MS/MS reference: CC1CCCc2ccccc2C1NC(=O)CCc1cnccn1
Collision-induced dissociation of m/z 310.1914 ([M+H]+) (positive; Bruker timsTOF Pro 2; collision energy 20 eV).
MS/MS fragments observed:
**major [30-100%]** 159.1173 [C12H15+] / 135.0558 [C7H7N2O+] / 117.0703 [C9H9+]
**moderate [5-30%]** 152.0822 [C7H10N3O+] / 310.1921 [C19H24N3O+]
Ion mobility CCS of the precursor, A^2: 180.6
